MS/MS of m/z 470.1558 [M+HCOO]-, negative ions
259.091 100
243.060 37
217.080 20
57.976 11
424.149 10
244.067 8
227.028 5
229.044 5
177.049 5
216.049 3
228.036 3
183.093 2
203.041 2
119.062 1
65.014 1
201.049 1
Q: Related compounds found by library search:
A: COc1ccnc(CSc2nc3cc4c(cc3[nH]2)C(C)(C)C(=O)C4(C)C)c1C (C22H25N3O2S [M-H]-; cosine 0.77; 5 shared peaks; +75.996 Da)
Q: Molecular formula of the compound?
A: C23H24FN3O2S
Q: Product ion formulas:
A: 424.149 C23H23FN3O2S-, 259.091 C14H15N2OS-, 244.067 C13H12N2OS-, 243.060 C13H11N2OS-, 217.080 C12H13N2S-
Q: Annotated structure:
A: CCc1c(C#N)c(SCCC(=O)Nc2ccc(F)cc2)nc2c1C(=O)CC(C)(C)C2
Q: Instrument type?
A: Orbitrap ID-X, MSn scans merged into one pseudo-MS2
Q: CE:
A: merged NCE 15/20/40/60
